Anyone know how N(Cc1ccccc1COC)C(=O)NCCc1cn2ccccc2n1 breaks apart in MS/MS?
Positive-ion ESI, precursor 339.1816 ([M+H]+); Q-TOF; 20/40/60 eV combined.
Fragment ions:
105.070 -- 2 C8H9+
132.069 -- 12 C8H8N2+
133.076 -- 6 C8H9N2+
145.077 -- 35 C9H9N2+
162.103 -- 8 C9H12N3+
188.083 -- 100 C10H10N3O+
339.182 -- 4 C19H23N4O2+
